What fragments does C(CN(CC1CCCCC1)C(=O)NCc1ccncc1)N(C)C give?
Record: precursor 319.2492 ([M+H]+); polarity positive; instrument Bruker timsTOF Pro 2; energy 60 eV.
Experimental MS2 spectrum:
<70.0656, 0.07> C4H8N+
<72.0814, 1.00> C4H10N+
<92.0499, 0.44> C6H6N+
<97.1015, 0.24> C7H13+
<107.0611, 0.04> C6H7N2+
<135.0555, 0.14> C7H7N2O+
<140.1438, 0.41> C9H18N+
<178.0978, 0.18> C9H12N3O+
CCS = 183.5
